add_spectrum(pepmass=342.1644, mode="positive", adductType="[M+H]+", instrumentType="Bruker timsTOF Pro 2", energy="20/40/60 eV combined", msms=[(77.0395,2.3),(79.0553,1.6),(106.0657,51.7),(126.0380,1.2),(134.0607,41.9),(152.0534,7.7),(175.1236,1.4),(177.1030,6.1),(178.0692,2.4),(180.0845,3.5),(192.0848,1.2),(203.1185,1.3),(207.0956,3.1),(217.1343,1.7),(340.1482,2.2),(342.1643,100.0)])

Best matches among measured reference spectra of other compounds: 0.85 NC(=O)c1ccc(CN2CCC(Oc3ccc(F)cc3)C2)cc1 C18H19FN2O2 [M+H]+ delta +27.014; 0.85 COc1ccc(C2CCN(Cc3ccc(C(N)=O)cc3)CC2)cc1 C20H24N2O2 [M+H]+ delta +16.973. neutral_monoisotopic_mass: 341.1562. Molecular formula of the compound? C19H23N3OS. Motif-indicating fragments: 77.0395 = phenyl. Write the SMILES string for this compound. NC(=O)c1ccc(CN2CCCC(c3nc4c(s3)CCC4)C2)cc1.
